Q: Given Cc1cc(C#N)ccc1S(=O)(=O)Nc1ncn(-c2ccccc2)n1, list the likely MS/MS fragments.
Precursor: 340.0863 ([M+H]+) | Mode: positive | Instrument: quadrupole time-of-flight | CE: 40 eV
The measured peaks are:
77.0388 ... 155 | 84.0812 ... 266 | 91.0423 ... 522 | 91.0549 ... 891 | 112.0764 ... 311 | 133.0644 ... 451 | 152.1079 ... 212 | 160.0753 ... 999
Collision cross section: 183.7
